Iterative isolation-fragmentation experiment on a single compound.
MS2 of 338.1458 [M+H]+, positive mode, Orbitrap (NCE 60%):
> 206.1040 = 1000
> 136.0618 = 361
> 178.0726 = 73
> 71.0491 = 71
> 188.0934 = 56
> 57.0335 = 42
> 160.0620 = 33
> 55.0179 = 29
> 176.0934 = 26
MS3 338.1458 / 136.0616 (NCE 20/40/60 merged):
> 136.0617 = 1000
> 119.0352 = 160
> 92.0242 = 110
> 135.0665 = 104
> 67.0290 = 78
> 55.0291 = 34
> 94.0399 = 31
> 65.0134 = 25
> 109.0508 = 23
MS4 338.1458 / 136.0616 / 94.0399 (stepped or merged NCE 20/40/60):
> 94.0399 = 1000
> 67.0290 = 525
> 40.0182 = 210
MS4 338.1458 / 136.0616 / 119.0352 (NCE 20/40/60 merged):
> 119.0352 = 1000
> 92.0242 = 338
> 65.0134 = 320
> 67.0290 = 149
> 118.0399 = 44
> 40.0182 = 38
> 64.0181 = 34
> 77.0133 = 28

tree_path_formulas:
C14H20N5O5+, minus C9H14O5 gives C5H6N5+, minus CH2N2 gives C4H4N3+
C14H20N5O5+, minus C9H14O5 gives C5H6N5+, minus H3N gives C5H3N4+
Which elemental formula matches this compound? C14H19N5O5. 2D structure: OCC1OC(n2cnc3c(NC4CCOC4)ncnc32)C(O)C1O. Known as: Tecadenoson.
